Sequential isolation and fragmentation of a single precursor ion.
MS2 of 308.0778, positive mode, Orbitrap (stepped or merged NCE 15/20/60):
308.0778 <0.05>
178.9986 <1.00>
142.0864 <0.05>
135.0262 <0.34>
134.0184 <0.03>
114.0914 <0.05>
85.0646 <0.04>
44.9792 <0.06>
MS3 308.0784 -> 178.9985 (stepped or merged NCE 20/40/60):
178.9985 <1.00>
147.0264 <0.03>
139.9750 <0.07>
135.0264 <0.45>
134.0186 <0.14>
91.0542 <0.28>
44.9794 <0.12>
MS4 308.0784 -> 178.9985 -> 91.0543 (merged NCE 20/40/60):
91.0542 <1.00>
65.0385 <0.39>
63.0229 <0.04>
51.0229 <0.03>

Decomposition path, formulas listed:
C15H18NO2S2+ -(C6H11NO2)-> C9H7S2+
{"adduct": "[M+H]+", "formula": "C15H17NO2S2", "smiles": "C1COCCC1C(=O)NCc1cc(-c2ccsc2)cs1"}
